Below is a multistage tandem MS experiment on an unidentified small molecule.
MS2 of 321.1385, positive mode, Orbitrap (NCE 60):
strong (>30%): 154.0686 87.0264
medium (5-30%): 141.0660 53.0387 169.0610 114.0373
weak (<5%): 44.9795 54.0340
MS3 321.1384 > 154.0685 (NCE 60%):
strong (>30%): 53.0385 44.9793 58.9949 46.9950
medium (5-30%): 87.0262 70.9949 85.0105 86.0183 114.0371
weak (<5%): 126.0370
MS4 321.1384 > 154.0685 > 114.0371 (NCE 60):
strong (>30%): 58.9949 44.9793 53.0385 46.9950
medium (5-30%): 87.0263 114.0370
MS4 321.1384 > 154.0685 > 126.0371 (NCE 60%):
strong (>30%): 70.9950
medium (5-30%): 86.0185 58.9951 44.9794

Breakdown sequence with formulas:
C15H21N4O2S+ -(C7H9N3O2)-> C8H12NS+ -(C3H4)-> C5H8NS+
C15H21N4O2S+ -(C7H9N3O2)-> C8H12NS+ -(C2H4)-> C6H8NS+
adduct	[M+H]+
formula	C15H20N4O2S
smiles	n1c(C)c(C)[nH]c(=O)c1C(=O)NC(C)(C)c1nc(C)c(C)s1
